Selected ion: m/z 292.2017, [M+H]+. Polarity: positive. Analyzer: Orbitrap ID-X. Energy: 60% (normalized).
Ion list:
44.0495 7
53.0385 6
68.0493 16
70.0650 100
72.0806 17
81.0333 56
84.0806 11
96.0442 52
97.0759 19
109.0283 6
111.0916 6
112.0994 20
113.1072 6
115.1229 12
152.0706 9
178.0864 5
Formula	C16H25N3O2
Smiles	CCN1CCN(C2CCN(C(=O)Cc3ccco3)C2)CC1
